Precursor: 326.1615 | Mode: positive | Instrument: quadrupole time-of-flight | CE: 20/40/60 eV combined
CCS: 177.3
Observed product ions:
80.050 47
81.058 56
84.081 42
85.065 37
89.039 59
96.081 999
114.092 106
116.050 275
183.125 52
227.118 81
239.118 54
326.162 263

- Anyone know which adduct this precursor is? [M+H]+
- Candidate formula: C17H19N5O2
- Which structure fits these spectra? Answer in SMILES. N#Cc1ccc(CC(=O)N2CCCC(O)(Cn3ccnn3)C2)cc1
- Compound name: 4-(2-{3-hydroxy-3-[(1H-1,2,3-triazol-1-yl)methyl]piperidin-1-yl}-2-oxoethyl)benzonitrile
